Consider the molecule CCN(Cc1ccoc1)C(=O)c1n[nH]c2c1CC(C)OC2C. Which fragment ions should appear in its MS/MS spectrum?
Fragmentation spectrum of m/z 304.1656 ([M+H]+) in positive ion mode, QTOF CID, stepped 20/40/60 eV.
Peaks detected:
strong (>30%): 81.035 [C5H5O+]
medium (5-30%): 135.056 [C7H7N2O+] 177.066 [C9H9N2O2+] 179.082 [C9H11N2O2+] 222.124 [C11H16N3O2+] 233.129 259.109 [C14H15N2O3+] 304.166 [C16H22N3O3+]
weak (<5%): 149.072 [C8H9N2O+] 215.082 [C12H11N2O2+] 236.140 [C12H18N3O2+] 260.139 [C14H18N3O2+]
Ion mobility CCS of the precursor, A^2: 172.3
